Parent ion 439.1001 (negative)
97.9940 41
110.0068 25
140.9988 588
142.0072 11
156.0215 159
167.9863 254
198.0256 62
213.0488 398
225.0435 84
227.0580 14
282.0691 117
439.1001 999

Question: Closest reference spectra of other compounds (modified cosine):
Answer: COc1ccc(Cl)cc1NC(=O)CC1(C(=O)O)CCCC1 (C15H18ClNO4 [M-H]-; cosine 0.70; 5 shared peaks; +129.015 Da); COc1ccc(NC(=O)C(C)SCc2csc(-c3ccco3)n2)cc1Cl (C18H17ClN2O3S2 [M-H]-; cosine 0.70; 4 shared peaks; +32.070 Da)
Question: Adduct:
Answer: [M-H]-
Question: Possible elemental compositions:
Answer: C22H21ClN4O2S (0.0 ppm), C18H20N2O11 (+1.5 ppm), C10H24ClF2N8O3PS (-2.8 ppm), C15H24Cl2FN6O2P (+3.3 ppm); 311 CHNOPSFCl formulas within 10 ppm
Question: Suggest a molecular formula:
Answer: C22H21ClN4O2S
Question: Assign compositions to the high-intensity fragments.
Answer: 225.0435 C10H10ClN2O2-, 213.0488 C12H9N2S-, 198.0256 C11H6N2S-, 167.9863 C7H3ClNO2-, 156.0215 C7H7ClNO-
Question: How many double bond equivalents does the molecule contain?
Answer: 14
Question: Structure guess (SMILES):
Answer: COc1ccc(Cl)cc1NC(=O)CN(C)Cc1c(-c2ccccc2)nc2sccn12
Question: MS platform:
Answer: Bruker timsTOF Pro 2
Question: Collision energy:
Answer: 20/40/60 eV combined
Question: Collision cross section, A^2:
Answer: 215.8
